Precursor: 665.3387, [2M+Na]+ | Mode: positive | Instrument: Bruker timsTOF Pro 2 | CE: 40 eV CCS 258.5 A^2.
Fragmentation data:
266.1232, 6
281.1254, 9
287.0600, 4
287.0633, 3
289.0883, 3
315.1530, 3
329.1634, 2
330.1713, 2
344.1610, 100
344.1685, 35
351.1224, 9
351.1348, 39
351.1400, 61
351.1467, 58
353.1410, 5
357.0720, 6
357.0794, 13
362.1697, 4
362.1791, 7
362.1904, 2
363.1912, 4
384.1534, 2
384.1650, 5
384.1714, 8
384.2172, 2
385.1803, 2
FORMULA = C18H24FNO3
PRECURSOR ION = C36H48F2N2NaO6+
